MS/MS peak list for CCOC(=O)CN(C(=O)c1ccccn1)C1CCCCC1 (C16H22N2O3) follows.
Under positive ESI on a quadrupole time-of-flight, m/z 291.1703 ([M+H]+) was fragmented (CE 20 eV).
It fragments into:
high (>30%): [135.0558 [C7H7N2O+] / 163.0506 [C8H7N2O2+] / 209.0926 [C10H13N2O3+]]
mid (5-30%): [191.0826 [C10H11N2O2+] / 291.1711 [C16H23N2O3+]]
low (<5%): [106.0292 [C6H4NO+] / 163.0873 [C9H11N2O+]]
